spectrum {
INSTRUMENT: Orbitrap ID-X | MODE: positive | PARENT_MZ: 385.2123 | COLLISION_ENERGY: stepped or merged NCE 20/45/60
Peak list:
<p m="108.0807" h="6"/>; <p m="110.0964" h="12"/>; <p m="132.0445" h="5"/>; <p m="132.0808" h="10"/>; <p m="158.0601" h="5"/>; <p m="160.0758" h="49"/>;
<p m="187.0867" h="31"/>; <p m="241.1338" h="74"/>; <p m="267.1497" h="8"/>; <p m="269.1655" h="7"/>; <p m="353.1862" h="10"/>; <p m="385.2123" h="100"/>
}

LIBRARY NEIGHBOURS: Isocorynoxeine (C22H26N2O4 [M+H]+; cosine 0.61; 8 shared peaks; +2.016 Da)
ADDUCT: [M+H]+
CANDIDATE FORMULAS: C22H28N2O4 (+0.3 ppm), C17H31F3N2O2S (-2.1 ppm), C15H25FN8O3 (+4.3 ppm); 33 CHNOPSFCl formulas within 5 ppm
FORMULA: C22H28N2O4
PRECURSOR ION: C22H29N2O4+
CLASS: Organoheterocyclic compounds > Indolizidines
GROUPS: ester; lactam; methoxy; tertiary amine; benzene ring; piperidine; pyrrolidine
SMILES: CCC1CN2CCC3(C(=O)Nc4ccccc43)C2CC1C(=COC)C(=O)OC
MAIN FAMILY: Rubiaceae
